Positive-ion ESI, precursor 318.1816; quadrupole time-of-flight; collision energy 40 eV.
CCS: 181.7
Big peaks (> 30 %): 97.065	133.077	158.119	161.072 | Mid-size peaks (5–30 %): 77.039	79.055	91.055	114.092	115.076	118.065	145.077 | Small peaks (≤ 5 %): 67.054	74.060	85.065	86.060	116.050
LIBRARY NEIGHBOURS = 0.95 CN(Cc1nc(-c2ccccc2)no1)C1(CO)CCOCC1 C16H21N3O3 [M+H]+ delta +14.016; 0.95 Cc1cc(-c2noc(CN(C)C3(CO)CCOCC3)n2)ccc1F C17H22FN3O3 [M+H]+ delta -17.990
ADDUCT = [M+H]+
CANDIDATE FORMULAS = C10H23N9OS (-1.0 ppm), C17H23N3O3 (+1.2 ppm), C12H26F3N3OS (-1.7 ppm), C15H22F3N3O (+8.9 ppm); 22 CHNOPSFCl formulas within 10 ppm
FORMULA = C17H23N3O3
FRAGMENTS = 161.072 C9H9N2O+; 158.119 C8H16NO2+; 133.077 C8H9N2+; 97.065 C6H9O+; 91.055 C7H7+
SMILES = c1ccc(-c2noc(CN(C)C3(CO)CCOCC3)n2)cc1C
